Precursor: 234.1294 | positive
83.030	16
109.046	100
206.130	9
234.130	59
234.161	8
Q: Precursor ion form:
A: [M+H-NH3]+
Q: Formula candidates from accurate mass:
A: C14H19FN2O (+2.1 ppm), C11H20F2N2O2 (-2.4 ppm), C12H24FO2P (-4.5 ppm), C14H22N2S (-6.8 ppm), C7H16F2N8 (+8.3 ppm); 9 CHNOPSFCl formulas within 10 ppm
Q: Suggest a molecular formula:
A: C14H19FN2O
Q: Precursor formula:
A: C14H17FNO+
Q: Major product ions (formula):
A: 109.046 C7H6F+
Q: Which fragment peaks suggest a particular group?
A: 109.046 = fluorobenzyl
Q: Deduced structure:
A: NC1CCCC(C(=O)NCc2cccc(F)c2)C1
Q: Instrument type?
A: Bruker timsTOF Pro 2
Q: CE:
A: 20/40/60 eV combined
Q: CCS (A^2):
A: 153.1
